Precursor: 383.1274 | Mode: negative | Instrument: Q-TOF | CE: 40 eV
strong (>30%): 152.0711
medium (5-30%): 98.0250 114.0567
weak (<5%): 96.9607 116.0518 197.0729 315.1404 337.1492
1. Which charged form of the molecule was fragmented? [M-H]-
2. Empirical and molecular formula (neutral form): C20H20N2O6
3. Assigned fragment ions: 114.0567 C5H8NO2-; 98.0250 C4H4NO2-
4. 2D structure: COc1ccc(CNC(=O)CCN2C(=O)COc3ccccc32)cc1C(=O)O
5. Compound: 2-methoxy-5-{[3-(3-oxo-3,4-dihydro-2H-1,4-benzoxazin-4-yl)propanamido]methyl}benzoic acid
